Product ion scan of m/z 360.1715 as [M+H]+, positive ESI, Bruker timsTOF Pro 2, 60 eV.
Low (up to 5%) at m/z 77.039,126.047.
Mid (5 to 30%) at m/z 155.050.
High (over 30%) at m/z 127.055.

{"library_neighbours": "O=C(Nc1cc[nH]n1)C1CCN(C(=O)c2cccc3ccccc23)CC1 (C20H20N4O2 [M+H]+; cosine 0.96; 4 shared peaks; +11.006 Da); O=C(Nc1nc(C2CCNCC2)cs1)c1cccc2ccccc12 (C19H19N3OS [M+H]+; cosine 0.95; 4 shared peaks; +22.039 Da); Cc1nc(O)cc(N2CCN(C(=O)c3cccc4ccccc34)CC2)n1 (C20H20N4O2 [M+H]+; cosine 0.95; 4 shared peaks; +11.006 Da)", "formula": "C22H21N3O2", "fragments": "155.050 C11H7O+, 127.055 C10H7+", "groups": "amide; benzene ring; pyridine; piperidine", "smiles": "O=C(Nc1ccccn1)C1CCCN(C(=O)c2cccc3ccccc23)C1"}
